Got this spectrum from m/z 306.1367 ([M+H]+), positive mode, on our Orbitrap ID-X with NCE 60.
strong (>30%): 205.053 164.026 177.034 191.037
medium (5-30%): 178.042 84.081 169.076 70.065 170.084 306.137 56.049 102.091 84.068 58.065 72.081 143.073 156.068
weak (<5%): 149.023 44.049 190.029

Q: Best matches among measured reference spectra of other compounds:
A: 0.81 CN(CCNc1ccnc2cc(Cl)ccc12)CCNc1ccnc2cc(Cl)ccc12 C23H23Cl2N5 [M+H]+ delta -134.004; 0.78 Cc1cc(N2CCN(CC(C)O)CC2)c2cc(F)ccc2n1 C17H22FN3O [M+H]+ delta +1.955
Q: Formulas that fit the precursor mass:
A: C16H20ClN3O (-0.2 ppm), C15H20N3O2P (+0.4 ppm), C11H17F2N5O3 (-1.7 ppm), C14H24FNOS2 (+3.6 ppm); 13 CHNOPSFCl formulas within 5 ppm
Q: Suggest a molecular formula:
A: C16H20ClN3O
Q: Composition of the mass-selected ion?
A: C16H21ClN3O+
Q: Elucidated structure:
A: OCCCN1CCN(c2ccnc3cc(Cl)ccc23)CC1
Q: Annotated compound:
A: 3-[4-(7-chloro-4-quinolinyl)-1-piperazinyl]-1-propanol
